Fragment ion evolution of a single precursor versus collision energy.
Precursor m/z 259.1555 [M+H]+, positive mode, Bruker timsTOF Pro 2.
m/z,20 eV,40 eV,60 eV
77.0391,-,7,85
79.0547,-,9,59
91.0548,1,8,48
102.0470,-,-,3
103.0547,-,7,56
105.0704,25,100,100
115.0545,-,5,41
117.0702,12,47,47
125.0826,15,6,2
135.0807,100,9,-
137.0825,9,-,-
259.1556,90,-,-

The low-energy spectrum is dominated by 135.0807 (C9H11O+), the high-energy spectrum by 105.0704 (C8H9+).
{"formula": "C14H18N4O", "smiles": "Cc1nnc(NCc2ccc(CCO)cc2)nc1C"}
